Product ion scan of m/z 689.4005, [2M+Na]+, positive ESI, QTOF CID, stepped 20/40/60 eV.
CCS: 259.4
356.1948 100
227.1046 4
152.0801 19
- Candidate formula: C18H27N3O3
- What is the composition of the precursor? C36H54N6NaO6+
- Contained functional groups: amide, phenol, urea, benzene ring, pyrrolidine
- Proposed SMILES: CC(C)c1cc(C(=O)NC2CCN(C(N)=O)C2)c(O)c(C(C)C)c1
- Name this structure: 3-[2-hydroxy-3,5-bis(propan-2-yl)benzamido]pyrrolidine-1-carboxamide
